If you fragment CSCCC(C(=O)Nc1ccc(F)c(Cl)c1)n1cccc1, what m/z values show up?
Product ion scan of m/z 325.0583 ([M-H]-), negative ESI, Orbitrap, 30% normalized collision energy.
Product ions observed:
(46.9955,62) <CH3S->; (66.0343,28) <C4H4N->; (106.0657,14) <C7H8N->; (144.0016,5) <C6H4ClFN->; (169.9809,3) <C7H2ClFNO->; (210.0122,8) <C10H6ClFNO->; (277.0549,100) <C14H11ClFN2O->; (325.0587,14) <C15H15ClFN2OS->
